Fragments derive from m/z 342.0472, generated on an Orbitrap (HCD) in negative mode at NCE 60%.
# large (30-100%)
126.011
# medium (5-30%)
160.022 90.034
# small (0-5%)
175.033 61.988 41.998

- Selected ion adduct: [M-H]-
- What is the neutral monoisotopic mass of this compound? 343.0546
- From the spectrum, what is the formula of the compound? C17H14ClN3OS
- Can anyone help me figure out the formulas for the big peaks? 126.011 C6H5ClN-; 90.034 C6H4N-
- Motif-indicating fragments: 41.998 = cyanate
- What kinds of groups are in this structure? urea, benzene ring, pyridine, thiophene, aryl chloride
- Inferred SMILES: n1ccc(CNC(=O)Nc2ccccc2Cl)cc1-c1cccs1
